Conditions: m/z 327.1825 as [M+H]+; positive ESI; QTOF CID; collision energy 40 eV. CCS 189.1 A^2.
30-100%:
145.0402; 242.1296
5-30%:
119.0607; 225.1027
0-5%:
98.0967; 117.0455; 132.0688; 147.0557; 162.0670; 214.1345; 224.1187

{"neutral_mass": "326.1743", "candidate_formulas": "C18H22N4O2 (+2.9 ppm), C14H28ClFN2O3 (-6.2 ppm), C15H28F2O3S (+7.7 ppm), C15H23F5N2 (-8.9 ppm); 32 CHNOPSFCl formulas within 10 ppm", "formula": "C18H22N4O2", "groups": "amide, pyridine", "smiles": "c12cccnc1[nH]cc2C(=O)NC1(C(=O)NCC=C)CCCCC1"}
